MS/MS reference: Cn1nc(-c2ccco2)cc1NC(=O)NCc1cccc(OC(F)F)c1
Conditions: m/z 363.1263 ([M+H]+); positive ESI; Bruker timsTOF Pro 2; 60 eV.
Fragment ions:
tall, over 30%	92.050 [C6H6N+] 119.061 121.040 162.067 [C8H8N3O+]
medium, 5 to 30%	105.045 [C6H5N2+] 135.056 136.087 [C7H10N3+] 149.059
